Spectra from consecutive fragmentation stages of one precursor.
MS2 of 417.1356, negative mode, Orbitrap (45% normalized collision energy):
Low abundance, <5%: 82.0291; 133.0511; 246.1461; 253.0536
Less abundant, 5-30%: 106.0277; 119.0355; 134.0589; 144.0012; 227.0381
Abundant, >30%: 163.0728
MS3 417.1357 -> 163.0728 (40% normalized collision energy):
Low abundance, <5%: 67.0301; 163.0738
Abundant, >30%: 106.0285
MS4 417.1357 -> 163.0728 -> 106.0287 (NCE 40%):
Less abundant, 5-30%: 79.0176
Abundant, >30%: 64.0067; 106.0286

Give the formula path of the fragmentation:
C18H19ClFN8O- -(C12H12ClFN2O)-> C6H7N6-
{"adduct": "[M-H]-", "formula": "C18H20ClFN8O", "smiles": "CCn1nnc2c(N3CCN(CC(=O)Nc4ccc(F)c(Cl)c4)CC3)ncnc21"}
